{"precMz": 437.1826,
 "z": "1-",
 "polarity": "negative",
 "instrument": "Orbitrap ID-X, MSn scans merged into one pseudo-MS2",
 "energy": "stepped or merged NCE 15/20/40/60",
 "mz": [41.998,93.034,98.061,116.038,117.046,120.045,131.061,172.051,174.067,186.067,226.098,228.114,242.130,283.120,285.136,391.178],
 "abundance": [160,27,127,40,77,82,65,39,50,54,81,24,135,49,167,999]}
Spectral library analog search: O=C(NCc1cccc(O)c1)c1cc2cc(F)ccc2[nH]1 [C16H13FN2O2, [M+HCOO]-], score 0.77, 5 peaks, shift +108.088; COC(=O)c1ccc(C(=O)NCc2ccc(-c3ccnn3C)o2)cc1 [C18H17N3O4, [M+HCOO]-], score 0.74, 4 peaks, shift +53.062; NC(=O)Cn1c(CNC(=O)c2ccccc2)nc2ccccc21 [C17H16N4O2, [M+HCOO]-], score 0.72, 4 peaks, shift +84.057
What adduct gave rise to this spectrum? [M+HCOO]-
Give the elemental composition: C22H24N4O3
Major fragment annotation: 391.178 C22H23N4O3-, 285.136 C15H17N4O2-, 120.045 C7H6NO-, 98.061 C5H8NO-, 41.998 CNO-
Signature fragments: 41.998 = cyanate
Unsaturation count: 13
Compound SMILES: COc1ccccc1CNC(=O)C1CCCN(C(=O)c2ccc3[nH]ncc3c2)C1
